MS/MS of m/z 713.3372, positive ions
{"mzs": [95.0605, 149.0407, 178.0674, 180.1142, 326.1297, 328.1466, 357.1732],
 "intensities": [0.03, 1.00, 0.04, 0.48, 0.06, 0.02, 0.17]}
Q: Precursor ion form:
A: [2M+H]+
Q: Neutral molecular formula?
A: C19H21FN4O2
Q: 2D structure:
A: CN1C(=O)CC(CNCc2cc3cc(F)ccc3o2)C1c1cnn(C)c1
Q: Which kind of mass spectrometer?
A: Bruker timsTOF Pro 2
Q: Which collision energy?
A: 40 eV
Q: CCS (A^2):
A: 265.3
